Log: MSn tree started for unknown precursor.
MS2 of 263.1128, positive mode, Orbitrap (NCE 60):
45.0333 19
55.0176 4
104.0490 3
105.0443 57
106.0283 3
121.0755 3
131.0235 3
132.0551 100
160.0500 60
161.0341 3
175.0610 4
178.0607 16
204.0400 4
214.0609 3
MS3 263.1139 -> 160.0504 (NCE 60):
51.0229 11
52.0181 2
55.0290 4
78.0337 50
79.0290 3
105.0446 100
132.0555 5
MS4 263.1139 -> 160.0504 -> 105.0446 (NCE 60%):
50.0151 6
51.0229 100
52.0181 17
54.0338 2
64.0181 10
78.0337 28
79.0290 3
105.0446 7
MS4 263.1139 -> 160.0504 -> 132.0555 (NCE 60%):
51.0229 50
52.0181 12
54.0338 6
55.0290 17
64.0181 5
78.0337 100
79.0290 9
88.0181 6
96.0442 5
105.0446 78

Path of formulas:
C12H15N4O3+ -(C4H9NO2)-> C8H6N3O+ -(C2HNO)-> C6H5N2+
C12H15N4O3+ -(C4H9NO2)-> C8H6N3O+ -(CO)-> C7H6N3+
Name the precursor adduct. [M+H]+. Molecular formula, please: C12H14N4O3. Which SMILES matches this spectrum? COCCC(=O)Nc1ccc2[nH]nc(C(N)=O)c2c1.
